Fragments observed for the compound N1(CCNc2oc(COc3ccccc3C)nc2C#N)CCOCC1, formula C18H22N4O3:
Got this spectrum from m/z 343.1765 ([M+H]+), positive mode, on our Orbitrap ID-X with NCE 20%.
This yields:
M/Z,I(rel),Annotation
100.0755,12,C5H10NO+
112.0755,2,C6H10NO+
114.0911,30,C6H12NO+
157.0969,10,
187.0865,2,C11H11N2O+
229.0970,4,C13H13N2O2+
231.1127,2,C13H15N2O2+
235.1188,63,C11H15N4O2+
236.1268,15,
316.1653,4,C17H22N3O3+
343.1757,100,C18H23N4O3+
